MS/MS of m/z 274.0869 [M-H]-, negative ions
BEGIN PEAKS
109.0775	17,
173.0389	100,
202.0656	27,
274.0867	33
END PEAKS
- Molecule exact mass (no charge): 275.0940
- Possible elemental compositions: C10H17N3O4S (+0.7 ppm), C10H14F5NO2 (-1.1 ppm), C15H14FNO3 (-5.8 ppm), C9H20F2NO2PS (+7.8 ppm); 35 CHNOPSFCl formulas within 10 ppm
- Provide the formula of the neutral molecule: C10H17N3O4S
- Give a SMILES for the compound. CC(C(=O)O)N(C)S(=O)(=O)c1cnn(C(C)C)c1
- MS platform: Bruker timsTOF Pro 2
- Collision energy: 20 eV
- CCS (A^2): 160.3
